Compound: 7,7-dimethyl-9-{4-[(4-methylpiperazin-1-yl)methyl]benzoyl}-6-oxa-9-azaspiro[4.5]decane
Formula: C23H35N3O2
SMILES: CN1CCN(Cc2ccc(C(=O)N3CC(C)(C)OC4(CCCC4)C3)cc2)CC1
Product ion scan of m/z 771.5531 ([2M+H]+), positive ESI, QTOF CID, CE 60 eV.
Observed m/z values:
peak 99.092 I=5
peak 152.144 I=7
peak 217.134 I=23
peak 258.185 I=2
peak 286.180 I=28
peak 288.206 I=3
peak 368.270 I=33
peak 386.281 I=100
